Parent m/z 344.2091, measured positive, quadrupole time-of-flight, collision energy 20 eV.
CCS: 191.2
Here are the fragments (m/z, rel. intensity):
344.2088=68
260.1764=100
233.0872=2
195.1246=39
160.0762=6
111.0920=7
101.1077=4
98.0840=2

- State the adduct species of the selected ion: [M+H]+
- Molecule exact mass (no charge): 343.2008
- What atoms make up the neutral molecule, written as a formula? C18H25N5O2
- What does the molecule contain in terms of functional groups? amide, tertiary amine, benzene ring, piperazine
- Which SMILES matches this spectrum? Cc1noc(CN2CCN(CC(=O)Nc3cccc(C)c3C)CC2)n1
